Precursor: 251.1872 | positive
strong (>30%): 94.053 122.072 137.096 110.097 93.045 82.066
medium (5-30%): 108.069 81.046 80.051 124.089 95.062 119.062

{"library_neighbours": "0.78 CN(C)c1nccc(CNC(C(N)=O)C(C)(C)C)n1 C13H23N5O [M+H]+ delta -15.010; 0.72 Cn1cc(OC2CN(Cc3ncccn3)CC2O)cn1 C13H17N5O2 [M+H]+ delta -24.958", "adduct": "[M+H]+", "formula": "C13H22N4O", "fragments": "122.072 C6H8N3+, 110.097 C7H12N+, 94.053 C5H6N2+", "name": "1-{[2-(dimethylamino)pyrimidin-4-yl]methyl}-4-methylpiperidin-4-ol", "smiles": "CN(C)c1nccc(CN2CCC(C)(O)CC2)n1", "instrument": "Bruker timsTOF Pro 2", "collision_energy": "60 eV", "ccs": "158.4"}
